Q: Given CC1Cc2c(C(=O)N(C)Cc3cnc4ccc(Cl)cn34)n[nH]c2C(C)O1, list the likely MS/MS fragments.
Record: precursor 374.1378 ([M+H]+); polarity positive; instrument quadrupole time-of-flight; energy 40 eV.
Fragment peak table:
- S (>30%): 165.022,179.082
- M (5-30%): 135.056,196.064
- W (<5%): 153.022,192.113
Collision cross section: 192.1
